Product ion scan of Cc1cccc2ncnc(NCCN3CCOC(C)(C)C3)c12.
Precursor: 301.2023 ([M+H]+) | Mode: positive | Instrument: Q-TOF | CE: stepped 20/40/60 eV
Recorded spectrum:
moz: [70.0657, 98.0967, 142.1233, 157.0653, 159.0916, 170.0719, 186.1030, 301.2030]
rel: [6, 7, 89, 11, 5, 24, 82, 100]
ann: ["C4H8N+", "C6H12N+", "C8H16NO+", null, null, "C10H8N3+", "C11H12N3+", "C17H25N4O+"]
